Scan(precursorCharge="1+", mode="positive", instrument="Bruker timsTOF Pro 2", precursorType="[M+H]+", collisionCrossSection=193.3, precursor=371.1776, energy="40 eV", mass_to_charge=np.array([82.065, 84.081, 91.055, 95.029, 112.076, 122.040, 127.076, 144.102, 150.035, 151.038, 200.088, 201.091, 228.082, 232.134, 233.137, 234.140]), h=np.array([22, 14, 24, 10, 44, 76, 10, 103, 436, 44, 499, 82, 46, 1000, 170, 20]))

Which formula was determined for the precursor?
C21H24FN2O3+
Base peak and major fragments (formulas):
228.082 C14H11FNO+; 200.088 C13H11FN+; 150.035 C8H5FNO+; 144.102 C7H14NO2+; 122.040 C7H5FN+
What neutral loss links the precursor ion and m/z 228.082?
C7H13NO2
Elemental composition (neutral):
C21H23FN2O3
Note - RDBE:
11
Which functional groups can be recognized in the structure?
ester, amide, methoxy, tertiary amine, benzene ring, piperidine, aryl fluoride
Candidate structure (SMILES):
COC(=O)C1CCN(C(C(=O)Nc2ccc(F)cc2)c2ccccc2)CC1
